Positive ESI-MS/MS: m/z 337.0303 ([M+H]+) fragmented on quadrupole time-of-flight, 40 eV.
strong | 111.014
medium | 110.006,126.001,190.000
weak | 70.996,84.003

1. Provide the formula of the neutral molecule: C12H11F3N2O2S2
2. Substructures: aniline nitrogen, benzene ring, thiazole, aryl fluoride
3. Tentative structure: CS(=O)(=O)Cc1nc(CNc2c(F)cc(F)cc2F)cs1
